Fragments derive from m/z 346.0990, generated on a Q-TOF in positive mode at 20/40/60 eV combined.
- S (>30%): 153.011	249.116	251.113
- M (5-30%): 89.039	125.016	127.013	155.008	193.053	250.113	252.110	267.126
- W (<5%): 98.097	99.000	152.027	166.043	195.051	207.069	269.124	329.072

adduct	[M+H]+
neutral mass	345.0914
precursor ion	C14H21ClN3O3S+
diagnostic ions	125.016 = chlorobenzyl
formula	C14H20ClN3O3S
smiles	C(=O)(c1ccc(C)cc1Cl)N1CCCCC1CNS(N)(=O)=O
